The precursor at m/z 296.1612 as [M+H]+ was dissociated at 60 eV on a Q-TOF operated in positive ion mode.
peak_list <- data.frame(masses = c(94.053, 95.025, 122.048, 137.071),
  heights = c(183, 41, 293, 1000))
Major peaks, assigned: 137.071 C7H9N2O+, 122.048 C6H6N2O+, 94.053 C5H6N2+
Fragment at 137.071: C7H9N2O+
Which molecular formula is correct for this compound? C14H21N3O4
Predicted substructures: carboxylic acid, amide, morpholine, pyrazole
Deduced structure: CCn1nc(C(C)C)cc1C(=O)N1CCOC(C(=O)O)C1
